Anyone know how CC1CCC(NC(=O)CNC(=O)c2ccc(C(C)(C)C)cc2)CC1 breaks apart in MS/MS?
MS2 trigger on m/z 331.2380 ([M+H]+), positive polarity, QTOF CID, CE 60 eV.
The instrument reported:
|mass/charge|I|
|:---|:---|
|77.040|3|
|79.055|3|
|91.055|24|
|93.071|3|
|97.102|3|
|103.055|5|
|105.071|29|
|115.055|5|
|117.071|11|
|118.078|46|
|131.086|4|
|133.102|14|
|146.073|43|
|161.097|100|
